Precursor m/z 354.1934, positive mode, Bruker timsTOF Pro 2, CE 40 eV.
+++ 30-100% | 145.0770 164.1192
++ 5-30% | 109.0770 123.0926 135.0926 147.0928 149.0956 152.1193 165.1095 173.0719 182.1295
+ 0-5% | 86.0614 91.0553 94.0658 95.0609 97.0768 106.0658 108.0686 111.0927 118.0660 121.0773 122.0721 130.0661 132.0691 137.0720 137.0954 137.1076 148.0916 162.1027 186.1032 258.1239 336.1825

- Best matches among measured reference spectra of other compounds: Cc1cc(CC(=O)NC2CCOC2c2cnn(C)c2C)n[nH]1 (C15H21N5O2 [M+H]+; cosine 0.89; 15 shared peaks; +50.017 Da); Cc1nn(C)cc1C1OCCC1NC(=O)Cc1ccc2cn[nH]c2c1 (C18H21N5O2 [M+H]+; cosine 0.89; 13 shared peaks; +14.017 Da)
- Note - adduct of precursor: [M+H]+
- Which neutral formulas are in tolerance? C19H23N5O2 (+2.7 ppm), C24H23N3 (-8.7 ppm), C13H28ClN5O4 (+8.9 ppm); 33 CHNOPSFCl formulas within 10 ppm
- Molecular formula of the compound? C19H23N5O2
- Degree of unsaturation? 11
- Putative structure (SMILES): Cc1nn(C)cc1C1OCCC1NC(=O)Cc1nn(C)c2ccccc12
